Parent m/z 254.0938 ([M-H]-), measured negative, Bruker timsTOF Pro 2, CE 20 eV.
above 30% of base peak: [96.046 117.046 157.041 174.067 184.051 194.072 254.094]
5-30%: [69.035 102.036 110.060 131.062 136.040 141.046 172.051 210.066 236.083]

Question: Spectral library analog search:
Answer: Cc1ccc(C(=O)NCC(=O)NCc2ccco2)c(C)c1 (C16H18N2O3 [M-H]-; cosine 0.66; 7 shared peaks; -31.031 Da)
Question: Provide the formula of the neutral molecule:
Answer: C14H13N3O2
Question: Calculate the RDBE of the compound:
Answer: 10
Question: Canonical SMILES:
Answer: N#Cc1cccc(NCC(=O)NCc2ccco2)c1
Question: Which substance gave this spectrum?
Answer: 2-[(3-cyanophenyl)amino]-N-[(furan-2-yl)methyl]acetamide
